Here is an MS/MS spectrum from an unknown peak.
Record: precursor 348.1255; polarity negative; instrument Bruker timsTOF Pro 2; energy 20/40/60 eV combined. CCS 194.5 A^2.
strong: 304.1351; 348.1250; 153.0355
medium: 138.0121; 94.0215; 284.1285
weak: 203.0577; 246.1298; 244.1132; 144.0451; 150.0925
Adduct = [M-H]-
Neutral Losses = CO2 (carbon dioxide) to 304.1351
Formula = C18H20FNO5
Groups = carboxylic acid, ester, amide, methoxy, benzene ring, pyrrolidine, aryl fluoride
Smiles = COC(=O)c1cc(F)cc(C(=O)N2C(C(=O)O)CC3CCCCC32)c1
Name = 1-[3-fluoro-5-(methoxycarbonyl)benzoyl]-octahydro-1H-indole-2-carboxylic acid
